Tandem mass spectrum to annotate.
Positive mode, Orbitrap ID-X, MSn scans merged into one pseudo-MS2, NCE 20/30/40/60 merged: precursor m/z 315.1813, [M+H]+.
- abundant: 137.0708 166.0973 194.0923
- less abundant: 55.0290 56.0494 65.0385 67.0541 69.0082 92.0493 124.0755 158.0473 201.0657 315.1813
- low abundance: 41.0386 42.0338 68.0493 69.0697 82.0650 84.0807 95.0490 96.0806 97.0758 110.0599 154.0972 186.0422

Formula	C17H22N4O2
Groups	amide; benzene ring; pyrimidine
Smiles	CCc1nc(N)n(CC(=O)Nc2cccc(C)c2C)c(=O)c1C
